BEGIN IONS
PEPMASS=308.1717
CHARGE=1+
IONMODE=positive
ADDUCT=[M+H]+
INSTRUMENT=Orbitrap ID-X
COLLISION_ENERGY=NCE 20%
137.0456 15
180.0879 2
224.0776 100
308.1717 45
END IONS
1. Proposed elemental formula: C14H21N5O3
2. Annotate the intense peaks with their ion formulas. 224.0776 C8H10N5O3+, 137.0456 C5H5N4O+
3. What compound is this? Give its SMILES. C(C)(CC(C)C)OC(=O)NC(C)c1nnc2c(=O)[nH]ccn12
